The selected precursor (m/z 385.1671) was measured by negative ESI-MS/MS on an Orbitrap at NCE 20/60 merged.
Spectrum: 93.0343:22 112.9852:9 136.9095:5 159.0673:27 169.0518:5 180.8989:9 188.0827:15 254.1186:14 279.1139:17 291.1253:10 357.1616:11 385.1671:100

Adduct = [M-H]-
Neutral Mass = 386.1743
Formula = C23H22N4O2
Groups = ketone; phenol; benzene ring
Smiles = CC1(C)CC(=O)C2=C(C1)Nc1nc(-c3ccccc3)nn1C2c1cccc(O)c1
